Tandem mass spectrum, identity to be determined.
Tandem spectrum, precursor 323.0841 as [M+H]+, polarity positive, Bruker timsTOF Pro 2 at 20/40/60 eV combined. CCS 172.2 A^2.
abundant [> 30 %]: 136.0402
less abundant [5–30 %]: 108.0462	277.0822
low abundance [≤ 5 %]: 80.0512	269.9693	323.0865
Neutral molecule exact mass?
322.0765
Best-matching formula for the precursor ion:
C15H13F2N2O4+
Deduce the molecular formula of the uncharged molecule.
C15H12F2N2O4
What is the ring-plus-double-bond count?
10
Detected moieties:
carboxylic acid, amide, benzene ring, pyridine, aryl fluoride
SMILES:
Cc1ccc(C(=O)NC(C(=O)O)c2cc(F)ccc2F)c(=O)[nH]1
